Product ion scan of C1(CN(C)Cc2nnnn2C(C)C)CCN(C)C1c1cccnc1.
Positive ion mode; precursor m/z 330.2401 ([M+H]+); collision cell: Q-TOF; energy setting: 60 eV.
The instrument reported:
94.066 999
117.057 791
92.049 708
130.065 655
173.108 648
119.060 382
158.084 365
171.092 303
Ion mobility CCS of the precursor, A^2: 180.6
